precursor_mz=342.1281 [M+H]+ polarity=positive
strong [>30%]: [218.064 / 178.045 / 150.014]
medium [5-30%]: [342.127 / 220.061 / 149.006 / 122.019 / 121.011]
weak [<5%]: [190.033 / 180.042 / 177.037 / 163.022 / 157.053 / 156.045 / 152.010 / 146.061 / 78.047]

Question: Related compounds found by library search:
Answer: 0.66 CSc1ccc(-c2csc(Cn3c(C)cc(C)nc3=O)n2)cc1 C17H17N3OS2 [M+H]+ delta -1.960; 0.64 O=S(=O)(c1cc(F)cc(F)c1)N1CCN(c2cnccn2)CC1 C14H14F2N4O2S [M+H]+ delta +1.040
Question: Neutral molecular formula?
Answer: C18H19N3O2S
Question: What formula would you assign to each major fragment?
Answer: 218.064 C12H12NOS+, 190.033 C10H8NOS+
Question: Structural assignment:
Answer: CCOc1ccc(-c2csc(Cn3c(C)cc(C)nc3=O)n2)cc1
Question: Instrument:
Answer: Bruker timsTOF Pro 2
Question: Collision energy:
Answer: 20/40/60 eV combined
Question: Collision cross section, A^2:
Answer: 187.1
